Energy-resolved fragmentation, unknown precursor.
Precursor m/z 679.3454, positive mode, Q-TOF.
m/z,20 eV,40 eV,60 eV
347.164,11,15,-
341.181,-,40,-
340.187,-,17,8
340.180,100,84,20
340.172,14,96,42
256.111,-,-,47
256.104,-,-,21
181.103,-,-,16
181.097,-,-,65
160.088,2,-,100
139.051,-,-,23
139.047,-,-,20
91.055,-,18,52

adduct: [2M+H]+
fragments: 181.097 C9H13N2O2+; 160.088 C9H10N3+; 139.051 C6H7N2O2+
formula: C18H21N5O2
smiles: CCCc1noc(CCCC(=O)Nc2cccc(-c3ncc[nH]3)c2)n1
